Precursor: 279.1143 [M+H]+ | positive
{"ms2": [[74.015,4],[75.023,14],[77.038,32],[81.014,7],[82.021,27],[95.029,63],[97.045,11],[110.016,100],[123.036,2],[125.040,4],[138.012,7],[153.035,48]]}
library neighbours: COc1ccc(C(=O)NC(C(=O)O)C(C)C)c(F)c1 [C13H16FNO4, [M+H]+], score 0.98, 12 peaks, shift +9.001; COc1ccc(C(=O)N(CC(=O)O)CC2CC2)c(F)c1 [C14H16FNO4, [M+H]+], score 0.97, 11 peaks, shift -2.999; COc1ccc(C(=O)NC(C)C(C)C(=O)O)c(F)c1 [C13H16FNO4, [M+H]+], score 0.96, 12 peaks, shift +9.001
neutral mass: 278.1067
formula: C14H15FN2O3
rdbe: 8
groups: amide; methoxy; benzene ring; aryl fluoride
smiles: c1(OC)ccc(C(=O)N(C)Cc2cc(C)on2)c(F)c1
instrument: Bruker timsTOF Pro 2
collision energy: 60 eV
ccs: 158.1
